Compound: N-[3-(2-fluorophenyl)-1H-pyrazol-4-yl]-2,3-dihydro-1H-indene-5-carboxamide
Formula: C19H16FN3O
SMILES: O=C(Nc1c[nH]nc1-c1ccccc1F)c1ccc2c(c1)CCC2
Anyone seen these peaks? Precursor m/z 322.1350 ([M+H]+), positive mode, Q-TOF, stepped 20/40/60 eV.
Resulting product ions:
322.1371 100.0 [C19H17FN3O+]
145.0661 58.7 [C10H9O+]
117.0705 23.3
115.0549 22.5
91.0550 10.0
204.0576 5.7 [C10H7FN3O+]
186.0471 4.0 [C10H5FN3+]
CCS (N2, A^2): 181.9
